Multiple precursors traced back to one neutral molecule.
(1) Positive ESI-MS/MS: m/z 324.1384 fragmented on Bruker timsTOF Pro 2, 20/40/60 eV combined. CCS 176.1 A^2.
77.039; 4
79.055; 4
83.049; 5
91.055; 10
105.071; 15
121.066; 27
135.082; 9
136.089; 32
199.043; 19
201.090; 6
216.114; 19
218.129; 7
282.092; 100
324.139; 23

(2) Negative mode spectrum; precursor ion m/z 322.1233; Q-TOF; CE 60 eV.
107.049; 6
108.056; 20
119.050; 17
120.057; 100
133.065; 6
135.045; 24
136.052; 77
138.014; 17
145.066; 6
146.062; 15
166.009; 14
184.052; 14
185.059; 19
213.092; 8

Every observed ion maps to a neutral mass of 323.1311 from 324.1384 as [M+H]+, 323.1306 from 322.1233 as [M-H]-.
FORMULA: C15H21N3O3S
FRAGMENTS: from the [M+H]+ precursor, 282.092 C12H16N3O3S+; 199.043 C9H11O3S+; 121.066 C8H9O+; 105.071 C8H9+; 91.055 C7H7+
SMILES: COc1ccc(S(=O)(=O)Nc2ccnn2C(C)C)c(C)c1C
